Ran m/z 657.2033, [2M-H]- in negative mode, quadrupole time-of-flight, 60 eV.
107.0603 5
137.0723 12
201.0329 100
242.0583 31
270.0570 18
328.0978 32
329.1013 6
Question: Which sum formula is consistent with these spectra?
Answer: C13H19N3O5S
Question: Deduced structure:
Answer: C=C(C)CC(NS(=O)(=O)c1cnn(C2CCOC2)c1)C(=O)O
Question: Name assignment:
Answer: 4-methyl-2-[1-(oxolan-3-yl)-1H-pyrazole-4-sulfonamido]pent-4-enoic acid
